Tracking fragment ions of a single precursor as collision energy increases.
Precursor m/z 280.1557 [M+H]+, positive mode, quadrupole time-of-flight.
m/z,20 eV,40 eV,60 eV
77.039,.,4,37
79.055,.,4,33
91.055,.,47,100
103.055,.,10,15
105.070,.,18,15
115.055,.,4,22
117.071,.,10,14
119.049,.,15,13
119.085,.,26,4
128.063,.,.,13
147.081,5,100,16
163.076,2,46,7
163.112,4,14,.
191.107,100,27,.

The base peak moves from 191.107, C12H15O2+, at the lowest energy to 91.055, C7H7+, at the highest.
Fragments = 191.107 C12H15O2+, 163.112 C11H15O+, 163.076 C10H11O2+, 147.081 C10H11O+, 128.063 C10H8+, 119.085 C9H11+, 119.049 C8H7O+, 117.071 C9H9+
Formula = C15H21NO4
Smiles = C(c1cc2c(cc1OCC)CC(C)O2)N(C)CC(=O)O
Name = 2-{[(5-ethoxy-2-methyl-2,3-dihydro-1-benzofuran-6-yl)methyl](methyl)amino}acetic acid
